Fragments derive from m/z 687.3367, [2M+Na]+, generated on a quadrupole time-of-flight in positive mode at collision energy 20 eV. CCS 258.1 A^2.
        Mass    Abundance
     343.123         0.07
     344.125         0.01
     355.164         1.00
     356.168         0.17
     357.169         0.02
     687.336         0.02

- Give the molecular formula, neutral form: C18H24N2O4
- How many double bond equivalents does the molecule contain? 8
